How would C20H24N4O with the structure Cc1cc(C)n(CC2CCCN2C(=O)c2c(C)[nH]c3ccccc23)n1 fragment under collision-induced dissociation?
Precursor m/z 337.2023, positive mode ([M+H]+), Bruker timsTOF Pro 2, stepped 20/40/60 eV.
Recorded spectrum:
mz,intensity
84.0815,17
103.0551,5
130.0659,18
158.0609,100
180.1508,65
241.1345,24
337.2036,11
CCS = 183.2
